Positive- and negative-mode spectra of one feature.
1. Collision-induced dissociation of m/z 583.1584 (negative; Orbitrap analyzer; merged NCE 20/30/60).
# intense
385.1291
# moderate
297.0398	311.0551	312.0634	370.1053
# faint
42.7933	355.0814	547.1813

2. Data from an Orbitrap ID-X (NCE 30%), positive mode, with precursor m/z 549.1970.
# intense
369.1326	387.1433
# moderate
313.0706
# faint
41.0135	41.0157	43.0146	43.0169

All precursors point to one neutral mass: 548.1890 from 583.1584 as [M+Cl]-; 548.1897 from 549.1970 as [M+H]+.
Q: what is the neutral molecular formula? C27H32O12. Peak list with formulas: from the [M+H]+ precursor, 387.1433 C21H23O7+, 369.1326 C21H21O6+, 313.0706 C17H13O6+. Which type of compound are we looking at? Flavonoids. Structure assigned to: Maohuoside A. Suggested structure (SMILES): CC(C)(O)CCc1c(OC2OC(CO)C(O)C(O)C2O)cc(O)c2c(=O)c(O)c(-c3ccc(OC)cc3)oc12.
